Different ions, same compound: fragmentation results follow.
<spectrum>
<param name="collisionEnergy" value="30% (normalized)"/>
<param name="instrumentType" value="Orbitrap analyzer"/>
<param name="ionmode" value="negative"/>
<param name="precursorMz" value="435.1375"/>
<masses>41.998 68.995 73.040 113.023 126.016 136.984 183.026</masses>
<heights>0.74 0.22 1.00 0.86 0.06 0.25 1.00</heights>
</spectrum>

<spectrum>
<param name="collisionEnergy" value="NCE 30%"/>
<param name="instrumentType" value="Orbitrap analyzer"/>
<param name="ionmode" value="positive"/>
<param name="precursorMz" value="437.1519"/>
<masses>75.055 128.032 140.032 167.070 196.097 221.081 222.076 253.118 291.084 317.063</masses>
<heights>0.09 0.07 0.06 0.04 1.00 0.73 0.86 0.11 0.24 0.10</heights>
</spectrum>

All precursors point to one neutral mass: 436.1448 from 435.1375 as [M-H]-, 436.1446 from 437.1519 as [M+H]+.
Write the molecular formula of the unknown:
C18H23F3N2O7
Note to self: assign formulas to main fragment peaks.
from the [M-H]- precursor, 41.998 CNO-
Putative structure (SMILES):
CCOC(=O)C1C(c2cc(OC)c(OC)c(OC)c2)NC(=O)N(C)C1(O)C(F)(F)F
